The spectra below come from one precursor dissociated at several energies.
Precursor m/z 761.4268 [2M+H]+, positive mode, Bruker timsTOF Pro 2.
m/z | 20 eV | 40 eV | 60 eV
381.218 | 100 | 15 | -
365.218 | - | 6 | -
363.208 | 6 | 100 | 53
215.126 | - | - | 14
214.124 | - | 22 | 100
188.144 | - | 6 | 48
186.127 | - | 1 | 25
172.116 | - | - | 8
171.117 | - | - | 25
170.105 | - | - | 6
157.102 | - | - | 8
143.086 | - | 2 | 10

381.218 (C23H29N2O3+) is most intense at low collision energy but is overtaken by 214.124 (C14H16NO+) at high collision energy.
Dominant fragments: 381.218 C23H29N2O3+; 363.208 C23H27N2O2+; 214.124 C14H16NO+; 188.144 C13H18N+; 186.127 C13H16N+; 171.117 C13H15+
What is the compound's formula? C23H28N2O3
Compound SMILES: Cc1cccc(CC2(O)CCN(C(=O)NCC3COc4ccccc43)CC2)c1
Which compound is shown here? N-[(2,3-dihydro-1-benzofuran-3-yl)methyl]-4-hydroxy-4-[(3-methylphenyl)methyl]piperidine-1-carboxamide
